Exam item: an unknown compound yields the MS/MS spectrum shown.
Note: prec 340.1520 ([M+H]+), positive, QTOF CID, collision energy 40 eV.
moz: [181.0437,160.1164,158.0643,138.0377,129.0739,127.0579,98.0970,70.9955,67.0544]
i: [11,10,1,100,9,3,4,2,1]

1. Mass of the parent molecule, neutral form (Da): 339.1439
2. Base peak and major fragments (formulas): 181.0437 C8H9N2OS+; 160.1164 C8H18NS+; 138.0377 C7H8NS+
3. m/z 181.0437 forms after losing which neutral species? C8H17NS
4. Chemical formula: C16H25N3OS2
5. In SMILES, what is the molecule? C1(N(C)C(=O)NCc2csc(C3CC3)n2)CCC(SCC)C1
